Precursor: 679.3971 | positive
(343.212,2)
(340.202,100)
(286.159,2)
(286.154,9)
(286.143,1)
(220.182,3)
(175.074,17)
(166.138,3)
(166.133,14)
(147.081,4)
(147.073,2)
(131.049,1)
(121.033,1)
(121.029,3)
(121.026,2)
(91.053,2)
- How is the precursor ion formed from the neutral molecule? [2M+H]+
- How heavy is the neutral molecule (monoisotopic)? 339.1947
- Assigned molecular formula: C20H25N3O2
- Inferred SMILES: Cc1cc(C2CCCN(C(=O)c3ccccc3OC3CCC3)C2)n[nH]1
- MS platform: Bruker timsTOF Pro 2
- Energy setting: stepped 20/40/60 eV
